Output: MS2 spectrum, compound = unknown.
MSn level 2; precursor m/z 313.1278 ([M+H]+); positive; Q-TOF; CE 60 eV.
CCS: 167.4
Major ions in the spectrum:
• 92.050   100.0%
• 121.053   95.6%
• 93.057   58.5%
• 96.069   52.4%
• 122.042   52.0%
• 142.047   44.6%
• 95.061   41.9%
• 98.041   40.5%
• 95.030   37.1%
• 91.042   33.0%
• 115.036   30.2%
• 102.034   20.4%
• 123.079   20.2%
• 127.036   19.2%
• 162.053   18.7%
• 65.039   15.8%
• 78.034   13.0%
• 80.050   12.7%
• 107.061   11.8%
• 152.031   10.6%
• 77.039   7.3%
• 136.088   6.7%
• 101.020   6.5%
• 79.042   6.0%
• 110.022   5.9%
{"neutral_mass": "312.1198", "fragments": "162.053 C7H7F3N+, 102.034 C7H4N+, 96.069 C5H8N2+, 95.061 C5H7N2+, 92.050 C6H6N+", "formula": "C14H15F3N4O", "rdbe": "8", "name": "4,6-dimethyl-N-{[2-(2,2,2-trifluoroethoxy)pyridin-4-yl]methyl}pyrimidin-2-amine", "smiles": "Cc1cc(C)nc(NCc2ccnc(OCC(F)(F)F)c2)n1"}
